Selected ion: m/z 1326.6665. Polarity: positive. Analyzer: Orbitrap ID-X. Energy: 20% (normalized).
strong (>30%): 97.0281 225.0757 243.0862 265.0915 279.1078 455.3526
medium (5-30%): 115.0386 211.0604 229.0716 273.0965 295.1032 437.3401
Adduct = [M+NH4]+
Formula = C62H100O29
Smiles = CC1OC(OC2C(OC(=O)C34CCC(C)(C)CC3C3=CCC5C6(C)CCC(OC7OC(COC8OCC(O)C(O)C8O)C(O)C(O)C7O)C(C)(C)C6CCC5(C)C3(C)CC4O)OCC(O)C2O)C(O)C(O)C1OC1OCC(O)C(OC2OCC(O)C(O)C2O)C1O
Name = Astersaponin F
Reported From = Aster tataricus
